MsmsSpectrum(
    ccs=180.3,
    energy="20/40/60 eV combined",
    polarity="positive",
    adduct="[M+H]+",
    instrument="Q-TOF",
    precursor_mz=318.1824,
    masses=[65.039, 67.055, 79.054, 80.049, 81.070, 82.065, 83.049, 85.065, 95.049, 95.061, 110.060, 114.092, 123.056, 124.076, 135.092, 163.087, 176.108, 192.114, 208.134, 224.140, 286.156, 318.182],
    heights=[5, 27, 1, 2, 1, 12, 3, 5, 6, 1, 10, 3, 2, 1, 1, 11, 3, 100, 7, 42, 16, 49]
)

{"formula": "C17H23N3O3", "smiles": "o1nc(C2CC2)nc1C1(OC)CCN(C(=O)C2CC=CC2)CC1"}
